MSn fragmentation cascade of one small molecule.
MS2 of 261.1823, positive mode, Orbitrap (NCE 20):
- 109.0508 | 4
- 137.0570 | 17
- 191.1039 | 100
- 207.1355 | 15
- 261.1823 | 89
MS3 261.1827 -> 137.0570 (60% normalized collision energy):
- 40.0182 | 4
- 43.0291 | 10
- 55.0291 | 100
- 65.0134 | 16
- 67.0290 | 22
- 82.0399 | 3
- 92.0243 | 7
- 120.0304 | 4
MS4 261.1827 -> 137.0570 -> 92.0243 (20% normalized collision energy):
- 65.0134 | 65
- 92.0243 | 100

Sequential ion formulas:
C13H21N6+ -(C9H16)-> C4H5N6+ -(H3N3)-> C4H2N3+
Which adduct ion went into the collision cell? [M+H]+
Identify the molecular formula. C13H20N6
Any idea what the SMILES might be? CCC(CC)Nc1ncnc2c1nnn2CC1CC1
